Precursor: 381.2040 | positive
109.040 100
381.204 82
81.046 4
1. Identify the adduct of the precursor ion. [M+H]+
2. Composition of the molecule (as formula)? C20H24N6O2
3. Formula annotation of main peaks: 109.040 C5H5N2O+, 81.046 C4H5N2+
4. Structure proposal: Cn1cnc(C(=O)N2CCC(C3OCCC3Nc3ccc(C#N)cn3)CC2)c1
5. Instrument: Bruker timsTOF Pro 2
6. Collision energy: stepped 20/40/60 eV
7. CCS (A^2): 184.7
